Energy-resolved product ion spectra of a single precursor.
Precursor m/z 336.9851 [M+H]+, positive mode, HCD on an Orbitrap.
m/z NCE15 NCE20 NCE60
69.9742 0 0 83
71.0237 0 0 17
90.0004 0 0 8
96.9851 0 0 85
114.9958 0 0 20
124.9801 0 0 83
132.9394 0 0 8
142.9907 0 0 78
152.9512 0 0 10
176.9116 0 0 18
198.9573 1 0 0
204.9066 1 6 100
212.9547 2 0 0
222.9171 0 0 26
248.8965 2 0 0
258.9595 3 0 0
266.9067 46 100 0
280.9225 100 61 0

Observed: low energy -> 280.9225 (C6H6BrN2O4S+) base peak; high energy -> 204.9066 (C4H2BrN2OS+) base peak.
1. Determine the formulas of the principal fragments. 280.9225 C6H6BrN2O4S+; 266.9067 C5H4BrN2O4S+; 222.9171 C4H4BrN2O2S+; 204.9066 C4H2BrN2OS+; 176.9116 C3H2BrN2S+; 124.9801 C4HN2OS+
2. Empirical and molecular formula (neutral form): C10H13BrN2O4S
3. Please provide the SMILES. COC(=O)c1nc(NC(=O)OC(C)(C)C)sc1Br
